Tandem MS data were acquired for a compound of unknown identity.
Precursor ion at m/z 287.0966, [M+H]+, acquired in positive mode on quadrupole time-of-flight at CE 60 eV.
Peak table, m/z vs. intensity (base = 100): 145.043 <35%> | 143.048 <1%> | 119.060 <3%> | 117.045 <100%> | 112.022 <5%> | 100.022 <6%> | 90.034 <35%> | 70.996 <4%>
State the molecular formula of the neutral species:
C14H14N4OS
Report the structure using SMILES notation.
Cc1ncc(CN(C)C(=O)c2ccc3[nH]cnc3c2)s1
